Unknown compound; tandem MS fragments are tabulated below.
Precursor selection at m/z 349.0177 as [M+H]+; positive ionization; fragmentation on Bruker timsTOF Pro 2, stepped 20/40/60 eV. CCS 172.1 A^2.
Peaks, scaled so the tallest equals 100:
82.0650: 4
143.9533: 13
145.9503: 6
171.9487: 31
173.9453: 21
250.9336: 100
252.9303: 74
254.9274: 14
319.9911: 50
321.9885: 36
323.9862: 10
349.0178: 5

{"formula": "C13H14Cl2N2O3S", "smiles": "CS(=O)(=O)c1cc(C(=O)NC2C3CNCC32)c(Cl)cc1Cl"}
